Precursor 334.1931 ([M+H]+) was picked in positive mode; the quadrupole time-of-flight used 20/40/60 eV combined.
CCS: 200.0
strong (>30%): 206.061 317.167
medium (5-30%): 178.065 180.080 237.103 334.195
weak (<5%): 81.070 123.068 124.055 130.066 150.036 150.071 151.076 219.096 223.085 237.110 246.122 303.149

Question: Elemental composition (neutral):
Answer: C18H24FN3O2
Question: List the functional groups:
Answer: amide; lactam; primary amine; benzene ring; aryl fluoride
Question: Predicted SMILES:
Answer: CN(C(=O)c1cc(N2CCCC2=O)ccc1F)C1CCC(N)CC1
